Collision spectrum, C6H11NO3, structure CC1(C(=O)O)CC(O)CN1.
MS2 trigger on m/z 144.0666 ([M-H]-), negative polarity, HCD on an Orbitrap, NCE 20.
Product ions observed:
peakList = {144.066: (1.00, "C6H10NO3-"), 142.050: 0.10, 80.050: (0.04, "C5H6N-"), 85.029: (0.04, "C4H5O2-"), 98.061: (0.04, "C5H8NO-")}
